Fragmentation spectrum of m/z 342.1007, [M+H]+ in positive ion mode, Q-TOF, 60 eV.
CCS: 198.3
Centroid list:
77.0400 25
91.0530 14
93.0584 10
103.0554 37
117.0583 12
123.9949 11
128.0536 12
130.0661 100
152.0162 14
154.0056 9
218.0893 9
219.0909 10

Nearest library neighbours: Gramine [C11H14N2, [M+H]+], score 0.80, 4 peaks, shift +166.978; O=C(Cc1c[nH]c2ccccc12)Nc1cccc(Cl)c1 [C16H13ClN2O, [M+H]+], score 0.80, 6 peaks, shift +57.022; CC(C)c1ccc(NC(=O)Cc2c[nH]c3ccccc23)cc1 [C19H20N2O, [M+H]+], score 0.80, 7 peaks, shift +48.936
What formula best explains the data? C18H16ClN3O2
Diagnostic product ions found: 130.0661 = indolylmethyl (quinolinium), 77.0400 = phenyl
Degrees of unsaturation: 12
Structure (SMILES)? CNC(=O)c1ccc(Cl)c(NC(=O)Cc2c[nH]c3ccccc23)c1
